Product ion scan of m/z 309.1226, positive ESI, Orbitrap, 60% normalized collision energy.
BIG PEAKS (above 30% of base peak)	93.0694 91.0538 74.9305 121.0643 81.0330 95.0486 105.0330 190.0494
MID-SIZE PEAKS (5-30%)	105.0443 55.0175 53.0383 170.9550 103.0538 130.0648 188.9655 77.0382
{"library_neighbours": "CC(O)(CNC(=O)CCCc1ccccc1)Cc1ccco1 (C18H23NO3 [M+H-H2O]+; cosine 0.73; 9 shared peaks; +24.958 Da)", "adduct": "[M+H-H2O]+", "formula": "C18H18N2O4", "fragments": "121.0643 C8H9O+; 105.0330 C7H5O+; 95.0486 C6H7O+; 93.0694 C7H9+; 91.0538 C7H7+; 81.0330 C5H5O+; 55.0175 C3H3O+; 53.0383 C4H5+", "smiles": "CC(O)(CNC(=O)c1cc(-c2ccccc2)on1)Cc1ccco1"}
